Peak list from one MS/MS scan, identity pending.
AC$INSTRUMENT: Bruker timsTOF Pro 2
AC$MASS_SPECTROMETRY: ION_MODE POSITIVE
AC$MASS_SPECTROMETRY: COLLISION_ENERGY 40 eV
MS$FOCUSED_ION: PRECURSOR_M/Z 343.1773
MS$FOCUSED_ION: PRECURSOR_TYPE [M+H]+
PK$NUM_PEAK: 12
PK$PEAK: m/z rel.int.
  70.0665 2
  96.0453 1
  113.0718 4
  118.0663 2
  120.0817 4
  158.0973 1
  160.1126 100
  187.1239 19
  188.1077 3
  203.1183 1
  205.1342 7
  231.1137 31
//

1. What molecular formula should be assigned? C18H22N4O3
2. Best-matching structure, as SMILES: Cc1ccc(N2CCCC(NC(=O)NCc3cc(C)on3)C2=O)cc1
